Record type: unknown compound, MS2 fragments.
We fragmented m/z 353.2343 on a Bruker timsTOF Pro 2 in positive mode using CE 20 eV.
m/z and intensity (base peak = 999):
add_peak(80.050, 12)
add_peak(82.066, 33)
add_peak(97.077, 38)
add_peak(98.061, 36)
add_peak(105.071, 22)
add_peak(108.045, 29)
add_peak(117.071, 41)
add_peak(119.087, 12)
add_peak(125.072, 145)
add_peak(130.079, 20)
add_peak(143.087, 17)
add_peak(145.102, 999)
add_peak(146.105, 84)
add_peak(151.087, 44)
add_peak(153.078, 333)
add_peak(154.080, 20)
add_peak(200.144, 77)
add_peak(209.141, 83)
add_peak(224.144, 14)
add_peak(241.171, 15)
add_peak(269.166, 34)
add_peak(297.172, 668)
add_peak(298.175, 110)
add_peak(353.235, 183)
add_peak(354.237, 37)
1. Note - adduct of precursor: [M+H]+
2. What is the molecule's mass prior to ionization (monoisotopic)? 352.2263
3. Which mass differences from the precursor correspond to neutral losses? C4H8 (butene) to 297.172
4. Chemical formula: C21H28N4O
5. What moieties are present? amide; benzene ring
6. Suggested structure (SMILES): Cc1ccccc1C1CC(N(C(=O)c2cn(C(C)(C)C)nn2)C2CC2)C1
